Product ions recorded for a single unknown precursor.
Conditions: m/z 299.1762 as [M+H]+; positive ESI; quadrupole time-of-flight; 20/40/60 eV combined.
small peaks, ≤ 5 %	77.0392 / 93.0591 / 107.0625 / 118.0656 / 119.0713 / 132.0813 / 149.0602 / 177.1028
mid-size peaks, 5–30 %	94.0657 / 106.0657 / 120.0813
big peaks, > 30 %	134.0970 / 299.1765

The [M+H]+ assignment implies a neutral mass of 299.1762 - 1.0073 = 298.1689 Da.
Mass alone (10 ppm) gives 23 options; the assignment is C18H22N2O2, error +2.7 ppm, RDBE 9.
Taking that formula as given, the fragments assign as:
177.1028 C10H13N2O+, loss of C8H10O
149.0602 C9H9O2+, loss of C9H14N2
134.0970 C9H12N+, loss of C9H11NO2
120.0813 C8H10N+, loss of C10H13NO2
94.0657 C6H8N+, loss of C12H15NO2
93.0591 C6H7N+, loss of C12H16NO2
77.0392 C6H5+, loss of C12H18N2O2; phenyl
The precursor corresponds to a C18H22N2O2 species with structure Cc1ccc(C(C)(C)NC(=O)CCOc2ccccc2)cn1.
